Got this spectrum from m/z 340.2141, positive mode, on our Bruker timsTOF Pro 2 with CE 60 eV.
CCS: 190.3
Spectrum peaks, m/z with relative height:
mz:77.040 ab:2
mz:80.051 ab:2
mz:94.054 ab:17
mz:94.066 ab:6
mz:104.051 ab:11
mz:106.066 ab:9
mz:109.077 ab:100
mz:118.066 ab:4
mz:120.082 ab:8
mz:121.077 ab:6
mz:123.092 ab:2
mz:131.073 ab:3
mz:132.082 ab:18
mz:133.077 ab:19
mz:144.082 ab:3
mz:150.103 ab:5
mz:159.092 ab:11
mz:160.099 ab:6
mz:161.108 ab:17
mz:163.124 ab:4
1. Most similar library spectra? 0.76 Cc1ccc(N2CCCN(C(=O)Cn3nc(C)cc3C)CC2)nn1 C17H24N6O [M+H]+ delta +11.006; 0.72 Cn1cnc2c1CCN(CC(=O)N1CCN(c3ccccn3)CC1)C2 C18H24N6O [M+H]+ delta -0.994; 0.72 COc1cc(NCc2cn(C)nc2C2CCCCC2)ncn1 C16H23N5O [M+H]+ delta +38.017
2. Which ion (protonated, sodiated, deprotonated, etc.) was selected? [M+H]+
3. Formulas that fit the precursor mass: C19H25N5O (+2.7 ppm), C15H31ClFN3O2 (-6.1 ppm), C17H35Cl2NO (-8.1 ppm); 21 CHNOPSFCl formulas within 10 ppm
4. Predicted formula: C19H25N5O
5. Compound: 2-{1-methyl-1H,4H,5H,6H,7H-imidazo[4,5-c]pyridin-5-yl}-1-(4-phenylpiperazin-1-yl)ethan-1-one
6. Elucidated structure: Cn1cnc2c1CCN(CC(=O)N1CCN(c3ccccc3)CC1)C2
